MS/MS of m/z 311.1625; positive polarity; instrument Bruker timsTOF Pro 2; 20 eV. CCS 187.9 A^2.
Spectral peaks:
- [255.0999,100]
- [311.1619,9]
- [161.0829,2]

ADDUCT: [M+H]+
CANDIDATE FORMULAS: C16H18N6O (+3.3 ppm), C12H23FN2O6 (+3.9 ppm), C20H22O3 (-5.4 ppm), C11H24FN4O3P (-5.7 ppm); 32 CHNOPSFCl formulas within 10 ppm
FORMULA: C16H18N6O
FRAGMENTS: 255.0999 C12H11N6O+
SMILES: C(C)(C)(C)n1cc(C(=O)Nc2cccc(-c3nnc[nH]3)c2)cn1
